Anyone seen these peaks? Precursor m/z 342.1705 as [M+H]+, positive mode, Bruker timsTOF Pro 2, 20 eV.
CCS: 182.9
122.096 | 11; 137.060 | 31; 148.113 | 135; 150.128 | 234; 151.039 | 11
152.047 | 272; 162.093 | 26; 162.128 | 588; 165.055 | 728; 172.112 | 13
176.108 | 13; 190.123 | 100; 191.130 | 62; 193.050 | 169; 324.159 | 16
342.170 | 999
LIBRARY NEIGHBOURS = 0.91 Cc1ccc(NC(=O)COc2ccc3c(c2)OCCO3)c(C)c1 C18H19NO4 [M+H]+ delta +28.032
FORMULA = C20H23NO4
RDBE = 10
SMILES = CCc1cccc(CC)c1NC(=O)COc1ccc2c(c1)OCCO2
NAME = N-(2,6-diethylphenyl)-2-(2,3-dihydro-1,4-benzodioxin-6-yloxy)acetamide
